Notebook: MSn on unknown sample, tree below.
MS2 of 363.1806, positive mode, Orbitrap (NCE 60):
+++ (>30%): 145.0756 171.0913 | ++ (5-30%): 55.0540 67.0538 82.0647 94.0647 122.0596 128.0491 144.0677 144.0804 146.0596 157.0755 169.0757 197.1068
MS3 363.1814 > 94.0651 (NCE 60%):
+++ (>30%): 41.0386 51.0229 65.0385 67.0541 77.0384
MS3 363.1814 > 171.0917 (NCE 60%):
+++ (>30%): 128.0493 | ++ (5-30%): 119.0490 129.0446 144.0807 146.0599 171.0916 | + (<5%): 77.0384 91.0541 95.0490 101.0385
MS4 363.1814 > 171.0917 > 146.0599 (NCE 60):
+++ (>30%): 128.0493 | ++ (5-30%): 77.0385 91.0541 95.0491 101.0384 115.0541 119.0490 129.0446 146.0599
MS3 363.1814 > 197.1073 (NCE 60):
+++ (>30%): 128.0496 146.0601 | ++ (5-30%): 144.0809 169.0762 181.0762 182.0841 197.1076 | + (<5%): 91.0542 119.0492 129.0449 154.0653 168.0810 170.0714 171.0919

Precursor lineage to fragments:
C21H23N4O2+ -(C15H15N3O2)-> C6H8N+
C21H23N4O2+ -(C10H12N2O2)-> C11H11N2+
C21H23N4O2+ -(C8H10N2O2)-> C13H13N2+
How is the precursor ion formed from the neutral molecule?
[M+H]+
Deduce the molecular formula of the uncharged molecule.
C21H22N4O2
Q: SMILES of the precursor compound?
O=C(c1onc2c1CCCC2)N1CCN(c2ccc3ccccc3n2)CC1
